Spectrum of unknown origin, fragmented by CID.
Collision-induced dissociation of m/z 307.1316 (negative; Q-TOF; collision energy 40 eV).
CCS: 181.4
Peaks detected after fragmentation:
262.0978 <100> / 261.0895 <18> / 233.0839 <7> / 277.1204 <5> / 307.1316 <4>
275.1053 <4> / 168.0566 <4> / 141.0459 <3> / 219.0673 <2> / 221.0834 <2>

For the [M-H]- case the neutral comes to 307.1316 + 1.0073 = 308.1389 Da.
10 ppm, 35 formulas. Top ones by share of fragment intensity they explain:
C13H25O6P 0.0 ppm, 84%
C16H16N6O +1.0 ppm, 100%
C8H17F5N6O +1.5 ppm, 91%
C12H21FN2O6 +1.7 ppm, 91%
C11H16F4N6 +5.3 ppm, 89%
Result: C16H16N6O explains the most MS/MS signal at +1.0 ppm, RDBE 12.
Diagnostic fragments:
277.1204 C15H13N6-, loss of formaldehyde (CH2O)
275.1053 C15H11N6-, loss of CH4O
261.0895 C14H9N6-, loss of C2H6O
141.0459 C9H5N2-, loss of C7H10N4O
Each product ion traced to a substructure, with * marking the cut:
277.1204 *Cn1ccc2cc(Nc3cc(C)nc4ncnn34)ccc21
275.1053 *Cn1ccc2cc(Nc3cc(C)nc4ncnn34)ccc21
261.0895 *n1ccc2cc(Nc3cc(C)nc4ncnn34)ccc21
141.0459 *Cn1ccc2cc(N*)ccc21
Conclusion: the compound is Cc1cc(Nc2ccc3c(ccn3CCO)c2)n2ncnc2n1, formula C16H16N6O.
